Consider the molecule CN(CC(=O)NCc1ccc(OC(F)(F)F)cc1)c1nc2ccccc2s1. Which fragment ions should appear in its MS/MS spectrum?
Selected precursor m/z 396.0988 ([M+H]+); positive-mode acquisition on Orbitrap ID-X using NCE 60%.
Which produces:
STRONG (>30%): 177.0480
MEDIUM (5-30%): 136.0215 / 175.0365
WEAK (<5%): 150.0371
